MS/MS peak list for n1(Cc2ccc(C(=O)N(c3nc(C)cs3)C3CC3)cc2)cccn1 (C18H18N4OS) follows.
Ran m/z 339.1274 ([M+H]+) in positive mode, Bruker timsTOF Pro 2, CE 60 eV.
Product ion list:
77.0400,59%
79.0301,31%
89.0398,56%
103.0555,21%
104.0516,14%
105.0344,100%
117.0589,4%
129.0582,8%
129.0705,5%
130.0662,45%
142.0535,4%
155.0612,7%
156.0692,52%
157.0769,86%
185.0723,5%
CCS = 182.5
